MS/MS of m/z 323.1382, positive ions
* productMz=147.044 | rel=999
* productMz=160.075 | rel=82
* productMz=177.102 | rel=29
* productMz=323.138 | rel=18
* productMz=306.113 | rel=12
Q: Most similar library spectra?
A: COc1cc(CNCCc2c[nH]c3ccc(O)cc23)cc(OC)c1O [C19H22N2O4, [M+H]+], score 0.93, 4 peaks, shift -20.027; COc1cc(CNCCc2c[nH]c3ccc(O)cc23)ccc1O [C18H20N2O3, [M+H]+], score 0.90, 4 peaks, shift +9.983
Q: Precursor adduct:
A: [M+H]+
Q: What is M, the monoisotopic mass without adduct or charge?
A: 322.1317
Q: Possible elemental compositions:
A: C11H19F5N2O3 (-2.0 ppm), C19H18N2O3 (-2.5 ppm), C11H20ClFN6O2 (-3.4 ppm), C12H23F4O3P (-3.6 ppm), C13H23ClF4O2 (-4.2 ppm); 24 CHNOPSFCl formulas within 5 ppm
Q: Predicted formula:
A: C19H18N2O3
Q: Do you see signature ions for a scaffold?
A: 147.044 = coumaroyl acylium
Q: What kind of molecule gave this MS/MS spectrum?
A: Organoheterocyclic compounds / Indoles and derivatives
Q: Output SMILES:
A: N(CCc1c[nH]c2ccc(O)cc12)C(=O)C=Cc1ccc(O)cc1
Q: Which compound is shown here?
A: N-(p-Coumaroyl) Serotonin
Q: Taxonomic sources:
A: Carthamus tinctorius, Amorphophallus konjac, Centaurea nigra and others
Q: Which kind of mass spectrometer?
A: Orbitrap ID-X
Q: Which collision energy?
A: NCE 20%
